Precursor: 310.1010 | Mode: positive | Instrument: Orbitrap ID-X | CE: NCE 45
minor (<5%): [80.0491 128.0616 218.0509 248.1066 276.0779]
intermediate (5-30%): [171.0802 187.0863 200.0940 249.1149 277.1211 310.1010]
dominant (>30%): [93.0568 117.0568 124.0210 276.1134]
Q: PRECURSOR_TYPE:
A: [M+H]+
Q: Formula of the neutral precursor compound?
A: C17H15N3OS
Q: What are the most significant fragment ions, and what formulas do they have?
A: 187.0863 C11H11N2O+, 124.0210 C6H6NS+, 93.0568 C6H7N+
Q: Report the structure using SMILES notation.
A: COc1cccc(-c2ccc(SCc3ccncc3)nn2)c1
